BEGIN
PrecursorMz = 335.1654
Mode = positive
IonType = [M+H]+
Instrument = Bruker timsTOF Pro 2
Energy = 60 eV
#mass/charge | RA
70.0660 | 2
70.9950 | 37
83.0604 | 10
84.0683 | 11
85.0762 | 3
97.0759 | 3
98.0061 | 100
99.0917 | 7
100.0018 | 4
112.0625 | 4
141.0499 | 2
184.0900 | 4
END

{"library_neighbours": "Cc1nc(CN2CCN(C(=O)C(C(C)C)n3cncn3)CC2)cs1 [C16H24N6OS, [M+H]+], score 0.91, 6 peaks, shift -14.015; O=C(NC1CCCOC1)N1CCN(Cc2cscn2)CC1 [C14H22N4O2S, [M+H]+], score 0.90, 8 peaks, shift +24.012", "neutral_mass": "334.1576", "candidate_formulas": "C17H25F3OS (+0.9 ppm), C15H22N6OS (+1.6 ppm), C10H17F3N10 (-2.5 ppm), C10H22F4N6S (+5.5 ppm), C17H23ClN4O (+6.2 ppm); 43 CHNOPSFCl formulas within 10 ppm", "formula": "C15H22N6OS", "fragments": "184.0900 C8H14N3S+; 99.0917 C5H11N2+; 98.0061 C4H4NS+; 97.0759 C5H9N2+; 85.0762 C4H9N2+; 84.0683 C4H8N2+; 83.0604 C4H7N2+", "smiles": "C1CN(Cc2cscn2)CCN1C(=O)C(C(C)C)n1cncn1"}
